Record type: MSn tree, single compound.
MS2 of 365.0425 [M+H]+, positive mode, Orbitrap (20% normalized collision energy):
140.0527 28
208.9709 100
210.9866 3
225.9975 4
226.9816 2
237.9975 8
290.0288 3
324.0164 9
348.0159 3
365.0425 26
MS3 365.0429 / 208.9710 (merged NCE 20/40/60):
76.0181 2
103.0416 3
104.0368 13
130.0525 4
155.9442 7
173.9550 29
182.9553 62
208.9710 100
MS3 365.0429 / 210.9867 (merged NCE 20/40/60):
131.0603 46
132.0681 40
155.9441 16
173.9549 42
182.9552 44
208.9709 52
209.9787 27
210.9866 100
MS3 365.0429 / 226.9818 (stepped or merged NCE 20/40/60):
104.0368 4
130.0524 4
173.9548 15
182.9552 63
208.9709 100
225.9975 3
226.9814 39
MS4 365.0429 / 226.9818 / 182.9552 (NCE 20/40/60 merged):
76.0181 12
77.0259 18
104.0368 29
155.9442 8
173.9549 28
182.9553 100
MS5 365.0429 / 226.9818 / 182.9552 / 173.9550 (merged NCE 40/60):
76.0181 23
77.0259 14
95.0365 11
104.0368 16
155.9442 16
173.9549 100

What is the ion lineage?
C15H18BrN4S+, minus C7H12N2S gives C8H6BrN2+
C15H18BrN4S+, minus C7H10N2S gives C8H8BrN2+
1. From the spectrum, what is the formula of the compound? C15H17BrN4S
2. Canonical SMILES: Cc1nc(C)c(CCNCc2cn3ccc(Br)cc3n2)s1
